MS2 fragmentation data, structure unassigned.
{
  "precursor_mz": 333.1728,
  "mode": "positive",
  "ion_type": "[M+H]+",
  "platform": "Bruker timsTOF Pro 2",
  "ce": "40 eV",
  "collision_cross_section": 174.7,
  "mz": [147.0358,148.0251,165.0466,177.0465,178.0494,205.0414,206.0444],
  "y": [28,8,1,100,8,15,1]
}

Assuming [M+H]+, subtracting the adduct gives 333.1728 - 1.0073 = 332.1655 Da for the neutral.
The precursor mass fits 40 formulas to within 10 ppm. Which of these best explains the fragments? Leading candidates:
C10H21FN10S 0.0 ppm, 77%
C18H25N2O2P +0.5 ppm, 95%
C17H21FN4O2 +2.0 ppm, 99%
Selected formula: C17H21FN4O2 (error +2.0 ppm, RDBE 9).
Main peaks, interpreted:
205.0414 C10H6FN2O2+, loss of C7H16N2
177.0465 C9H6FN2O+, loss of C8H16N2O
147.0358 C8H4FN2+, loss of C9H18N2O2
Q: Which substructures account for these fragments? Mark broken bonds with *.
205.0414 *C(=O)Cn1cnc2ccc(F)cc2c1=O
177.0465 *Cn1cnc2ccc(F)cc2c1=O
Verdict: CN(C)C(CNC(=O)Cn1cnc2ccc(F)cc2c1=O)C1CC1 (formula C17H21FN4O2).
